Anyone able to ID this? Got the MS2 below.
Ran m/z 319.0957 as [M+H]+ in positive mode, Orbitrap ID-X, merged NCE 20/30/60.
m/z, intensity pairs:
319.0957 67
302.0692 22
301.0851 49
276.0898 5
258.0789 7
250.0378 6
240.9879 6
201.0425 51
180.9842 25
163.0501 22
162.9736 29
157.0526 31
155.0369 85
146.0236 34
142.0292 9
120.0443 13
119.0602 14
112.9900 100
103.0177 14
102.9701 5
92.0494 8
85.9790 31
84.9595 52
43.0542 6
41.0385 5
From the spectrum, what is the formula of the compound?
C15H15ClN4O2
Top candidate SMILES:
CC(C)c1ncc(Cl)c(C(=O)Nc2ccc(C(N)=O)cc2)n1
Identify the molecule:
N-(4-carbamoylphenyl)-5-chloro-2-(propan-2-yl)pyrimidine-4-carboxamide
